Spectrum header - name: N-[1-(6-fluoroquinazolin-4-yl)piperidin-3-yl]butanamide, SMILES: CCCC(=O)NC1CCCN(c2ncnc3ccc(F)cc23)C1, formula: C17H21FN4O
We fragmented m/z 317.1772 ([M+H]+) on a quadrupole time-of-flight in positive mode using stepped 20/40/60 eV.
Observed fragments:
84.081:29 (C5H10N+), 147.036:8 (C8H4FN2+), 154.124:31 (C9H16NO+), 164.063:7 (C8H7FN3+), 176.062:14 (C9H7FN3+)
188.063:3 (C10H7FN3+), 202.078:8 (C11H9FN3+), 230.109:22 (C13H13FN3+), 247.136:4 (C13H16FN4+), 248.121:3
317.178:100 (C17H22FN4O+)
Collision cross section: 173.8
